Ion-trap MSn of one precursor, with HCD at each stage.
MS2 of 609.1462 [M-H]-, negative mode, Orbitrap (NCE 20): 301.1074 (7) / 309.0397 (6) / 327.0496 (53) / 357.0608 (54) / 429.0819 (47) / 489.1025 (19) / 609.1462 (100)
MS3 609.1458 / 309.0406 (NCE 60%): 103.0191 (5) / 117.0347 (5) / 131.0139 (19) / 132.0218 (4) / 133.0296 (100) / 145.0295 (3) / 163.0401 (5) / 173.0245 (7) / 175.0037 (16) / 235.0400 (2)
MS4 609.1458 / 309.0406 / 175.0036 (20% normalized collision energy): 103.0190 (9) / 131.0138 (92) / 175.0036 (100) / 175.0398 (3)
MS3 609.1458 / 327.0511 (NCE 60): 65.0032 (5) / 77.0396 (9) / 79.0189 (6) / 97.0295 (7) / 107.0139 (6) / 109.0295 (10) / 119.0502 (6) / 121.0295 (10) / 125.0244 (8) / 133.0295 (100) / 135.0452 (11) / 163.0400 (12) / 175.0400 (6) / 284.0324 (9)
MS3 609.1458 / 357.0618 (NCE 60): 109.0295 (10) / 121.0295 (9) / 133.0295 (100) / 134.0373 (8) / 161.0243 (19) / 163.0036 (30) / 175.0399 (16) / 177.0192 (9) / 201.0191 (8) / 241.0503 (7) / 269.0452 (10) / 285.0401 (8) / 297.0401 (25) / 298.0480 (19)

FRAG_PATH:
C27H29O16-, minus C10H20O10 gives C17H9O6-, minus C8H6O2 gives C9H3O4-
C27H29O16-, minus C10H18O9 gives C17H11O7-
C27H29O16-, minus C9H16O8 gives C18H13O8-
{"formula": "C27H30O16", "class": "Phenylpropanoids and polyketides / Flavonoids", "smiles": "O=c1cc(-c2ccc(O)c(O)c2)oc2c(C3OC(CO)C(O)C(O)C3OC3OC(CO)C(O)C(O)C3O)c(O)cc(O)c12", "name": "2''-O-beta-L-galactopyranosylorientin"}
